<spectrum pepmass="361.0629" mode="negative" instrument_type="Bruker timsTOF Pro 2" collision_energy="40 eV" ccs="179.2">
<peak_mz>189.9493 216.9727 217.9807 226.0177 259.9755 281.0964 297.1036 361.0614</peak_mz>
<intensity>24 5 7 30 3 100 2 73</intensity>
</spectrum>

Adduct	[M-H]-
Neutral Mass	362.0703
Precursor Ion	C14H18ClN2O5S-
Formula	C14H19ClN2O5S
Rdbe	6
Smiles	CC(CN1CCOCC1)NS(=O)(=O)c1ccc(C(=O)O)c(Cl)c1
